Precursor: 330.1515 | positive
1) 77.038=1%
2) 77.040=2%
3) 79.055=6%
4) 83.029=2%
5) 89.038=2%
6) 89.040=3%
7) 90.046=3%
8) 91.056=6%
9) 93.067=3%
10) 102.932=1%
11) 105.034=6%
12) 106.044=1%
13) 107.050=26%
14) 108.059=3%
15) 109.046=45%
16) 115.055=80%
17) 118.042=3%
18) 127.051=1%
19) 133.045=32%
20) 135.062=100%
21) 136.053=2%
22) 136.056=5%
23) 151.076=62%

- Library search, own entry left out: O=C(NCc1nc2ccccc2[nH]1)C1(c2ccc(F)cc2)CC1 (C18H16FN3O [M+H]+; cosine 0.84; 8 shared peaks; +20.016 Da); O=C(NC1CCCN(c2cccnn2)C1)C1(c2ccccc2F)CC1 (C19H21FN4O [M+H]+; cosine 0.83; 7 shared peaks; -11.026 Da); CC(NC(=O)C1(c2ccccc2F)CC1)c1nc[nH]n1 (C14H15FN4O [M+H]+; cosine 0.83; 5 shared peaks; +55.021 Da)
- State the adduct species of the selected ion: [M+H]+
- Molecular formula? C19H20FNO3
- Write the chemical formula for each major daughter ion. 151.076 C9H11O2+, 136.056 C8H7FN+, 135.062 C9H8F+, 133.045 C9H6F+, 109.046 C7H6F+
- Which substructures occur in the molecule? amide; methoxy; benzene ring; aryl fluoride
- Which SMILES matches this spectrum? c1cc2c(cc1F)CCC2NC(=O)Cc1ccc(OC)c(OC)c1
- Instrument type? Bruker timsTOF Pro 2
- CE: 60 eV
- Collision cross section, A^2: 266.3
